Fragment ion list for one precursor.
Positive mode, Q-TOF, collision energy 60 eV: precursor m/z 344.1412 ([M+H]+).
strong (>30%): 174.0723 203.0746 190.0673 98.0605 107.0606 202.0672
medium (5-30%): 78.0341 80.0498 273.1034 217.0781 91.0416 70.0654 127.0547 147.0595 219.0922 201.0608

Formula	C18H18FN3O3
Smiles	c1cc(CNC(=O)C2CC(=O)N(C)C2)cc(Oc2ccc(F)cc2)n1
